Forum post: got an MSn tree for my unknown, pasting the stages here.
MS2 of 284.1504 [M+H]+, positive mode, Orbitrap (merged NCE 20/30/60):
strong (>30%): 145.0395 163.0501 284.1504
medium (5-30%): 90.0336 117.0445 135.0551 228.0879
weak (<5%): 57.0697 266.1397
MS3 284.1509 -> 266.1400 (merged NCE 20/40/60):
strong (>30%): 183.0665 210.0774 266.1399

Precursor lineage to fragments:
C15H18N5O+ -(H2O)-> C15H16N5+
1. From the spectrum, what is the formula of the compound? C15H17N5O
2. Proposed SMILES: CC(C)Cn1cc(NC(=O)c2ncn3ccccc23)cn1
